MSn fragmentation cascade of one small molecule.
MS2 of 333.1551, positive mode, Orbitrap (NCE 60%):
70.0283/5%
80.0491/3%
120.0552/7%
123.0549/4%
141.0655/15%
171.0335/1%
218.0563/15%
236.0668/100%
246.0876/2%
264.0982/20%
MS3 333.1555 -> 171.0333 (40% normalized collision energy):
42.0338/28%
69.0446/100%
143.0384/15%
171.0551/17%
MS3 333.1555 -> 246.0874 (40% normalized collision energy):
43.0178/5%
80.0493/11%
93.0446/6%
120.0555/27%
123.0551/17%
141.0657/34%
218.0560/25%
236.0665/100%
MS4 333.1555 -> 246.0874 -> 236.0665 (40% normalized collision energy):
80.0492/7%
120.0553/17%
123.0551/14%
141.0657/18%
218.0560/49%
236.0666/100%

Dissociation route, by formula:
C16H21N4O4+ -(C4H9NO)-> C12H12N3O3+
1. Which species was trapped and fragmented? [M+H]+
2. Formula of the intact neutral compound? C16H20N4O4
3. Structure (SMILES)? CCOC(=O)c1c(C)nc2cc(C(=O)N3CCOCC3)nn2c1C
